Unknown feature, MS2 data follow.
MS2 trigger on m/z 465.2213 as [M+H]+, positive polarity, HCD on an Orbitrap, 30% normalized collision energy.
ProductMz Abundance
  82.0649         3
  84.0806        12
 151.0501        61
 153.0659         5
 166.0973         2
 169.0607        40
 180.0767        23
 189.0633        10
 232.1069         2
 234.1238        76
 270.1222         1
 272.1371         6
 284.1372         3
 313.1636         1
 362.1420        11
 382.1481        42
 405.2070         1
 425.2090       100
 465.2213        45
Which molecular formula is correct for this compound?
C22H27F3N6O2
Assigned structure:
O=C(c1cc2n(n1)CCCO2)N1CCC(N2CCN(c3ccc(C(F)(F)F)cn3)CC2)CC1
